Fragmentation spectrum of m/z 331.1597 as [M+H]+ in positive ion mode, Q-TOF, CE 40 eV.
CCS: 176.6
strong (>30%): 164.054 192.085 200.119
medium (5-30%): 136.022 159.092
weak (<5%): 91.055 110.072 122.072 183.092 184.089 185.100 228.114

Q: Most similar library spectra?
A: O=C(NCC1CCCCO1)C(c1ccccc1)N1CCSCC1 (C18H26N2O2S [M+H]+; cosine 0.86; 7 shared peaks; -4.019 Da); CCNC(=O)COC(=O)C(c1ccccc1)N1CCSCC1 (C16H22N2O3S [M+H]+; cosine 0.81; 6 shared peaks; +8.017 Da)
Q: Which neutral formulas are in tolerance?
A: C14H20F6N2 (-2.0 ppm), C18H28Cl2O (+2.1 ppm), C17H22N4OS (+3.0 ppm), C9H18F4N8O (-4.7 ppm), C16H26O5S (+7.1 ppm); 45 CHNOPSFCl formulas within 10 ppm
Q: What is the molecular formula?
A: C17H22N4OS
Q: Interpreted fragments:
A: 200.119 C12H14N3+, 192.085 C11H14NS+, 164.054 C9H10NS+, 159.092 C10H11N2+
Q: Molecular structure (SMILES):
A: Cc1cc(NC(=O)C(c2ccccc2)N2CCSCC2)n(C)n1
